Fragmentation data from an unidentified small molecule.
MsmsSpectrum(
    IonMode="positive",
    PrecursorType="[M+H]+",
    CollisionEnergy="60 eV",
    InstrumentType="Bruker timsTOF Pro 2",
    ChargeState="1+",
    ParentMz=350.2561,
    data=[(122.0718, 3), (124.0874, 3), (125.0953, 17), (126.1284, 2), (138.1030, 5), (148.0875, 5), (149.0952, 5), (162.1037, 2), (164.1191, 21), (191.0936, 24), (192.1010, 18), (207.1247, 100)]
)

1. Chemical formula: C18H31N5O2
2. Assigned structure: CC(C)c1nc2n(n1)CC(NC(=O)N1CC(C)(C)OC(C)(C)C1)CC2
